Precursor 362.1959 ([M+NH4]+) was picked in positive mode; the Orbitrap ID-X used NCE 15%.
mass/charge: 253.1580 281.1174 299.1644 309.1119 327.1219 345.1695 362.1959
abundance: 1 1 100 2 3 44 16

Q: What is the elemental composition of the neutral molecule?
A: C20H24O5
Q: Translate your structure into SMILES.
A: CC1CCC2(C)C3(C)CCC2(OC3=O)C12CC(c1ccoc1)OC2=O
Q: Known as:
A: Isochiliolide lactone
Q: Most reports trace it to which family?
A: Asteraceae
